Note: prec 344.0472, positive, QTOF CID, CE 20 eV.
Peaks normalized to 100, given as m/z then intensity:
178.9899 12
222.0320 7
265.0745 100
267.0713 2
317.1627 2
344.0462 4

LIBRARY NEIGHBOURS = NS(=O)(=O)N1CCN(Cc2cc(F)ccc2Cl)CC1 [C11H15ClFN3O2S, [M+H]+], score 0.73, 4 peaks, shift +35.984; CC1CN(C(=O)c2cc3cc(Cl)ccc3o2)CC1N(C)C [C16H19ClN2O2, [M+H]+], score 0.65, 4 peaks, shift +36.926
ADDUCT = [M+H]+
NEUTRAL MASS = 343.0394
CANDIDATE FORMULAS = C13H14ClN3O4S (+1.7 ppm), C15H5N9S (+3.1 ppm), C10H15ClF5NO2S (-9.6 ppm); 113 CHNOPSFCl formulas within 10 ppm
FORMULA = C13H14ClN3O4S
FRAGMENTS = 265.0745 C13H14ClN2O2+; 222.0320 C11H9ClNO2+; 178.9899 C9H4ClO2+
SMILES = c1c(C(=O)N2CCN(S(N)(=O)=O)CC2)oc2ccc(Cl)cc12
